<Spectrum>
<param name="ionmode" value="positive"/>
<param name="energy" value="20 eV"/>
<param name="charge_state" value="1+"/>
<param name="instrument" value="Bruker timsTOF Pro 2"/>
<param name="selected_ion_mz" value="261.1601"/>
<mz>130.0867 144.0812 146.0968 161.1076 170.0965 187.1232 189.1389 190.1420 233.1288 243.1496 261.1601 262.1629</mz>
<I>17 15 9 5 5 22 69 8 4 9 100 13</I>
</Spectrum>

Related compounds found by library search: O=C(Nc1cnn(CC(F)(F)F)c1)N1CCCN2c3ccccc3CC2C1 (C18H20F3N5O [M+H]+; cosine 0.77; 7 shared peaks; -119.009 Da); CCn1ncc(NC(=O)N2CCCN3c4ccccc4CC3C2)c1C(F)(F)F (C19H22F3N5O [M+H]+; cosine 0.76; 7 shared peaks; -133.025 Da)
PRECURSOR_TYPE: [M+H]+
Formulas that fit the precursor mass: C15H20N2O2 (+1.3 ppm), C13H25O3P (-5.0 ppm), C14H25ClO2 (-5.7 ppm), C10H20F4N2O (+6.3 ppm); 8 CHNOPSFCl formulas within 10 ppm
MolecularFormula: C15H20N2O2
Which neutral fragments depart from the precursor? H2O (water) to 243.1496
Name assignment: (2R)-1-{1H,2H,3H,4H,5H,11H,11aH-[1,4]diazepino[1,2-a]indol-2-yl}-2-hydroxypropan-1-one
Putative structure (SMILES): c1ccc2c(c1)CC1CN(C(=O)C(C)O)CCCN21
